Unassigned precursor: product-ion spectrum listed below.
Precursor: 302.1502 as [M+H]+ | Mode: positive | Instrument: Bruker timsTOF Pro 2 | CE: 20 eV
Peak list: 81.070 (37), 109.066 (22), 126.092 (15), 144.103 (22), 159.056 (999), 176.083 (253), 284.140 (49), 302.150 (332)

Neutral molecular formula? C16H19N3O3
What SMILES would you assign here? c1c(C)ccc2[nH]nc(C(=O)NC3CCC(C(=O)O)CC3)c12
